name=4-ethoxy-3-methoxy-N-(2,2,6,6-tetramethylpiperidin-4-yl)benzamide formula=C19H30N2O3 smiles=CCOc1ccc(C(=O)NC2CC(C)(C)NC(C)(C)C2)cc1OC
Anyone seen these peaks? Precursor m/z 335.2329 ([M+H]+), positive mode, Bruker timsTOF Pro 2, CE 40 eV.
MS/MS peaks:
81.070 (103, C6H9+), 95.086 (28, C7H11+), 123.044 (75, C7H7O2+), 123.117 (185, C9H15+), 125.060 (68, C7H9O2+), 151.039 (779, C8H7O3+), 153.091 (30, C9H13O2+), 179.071 (999, C10H11O3+), 196.097 (43, C10H14NO3+)
CCS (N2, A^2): 189.7
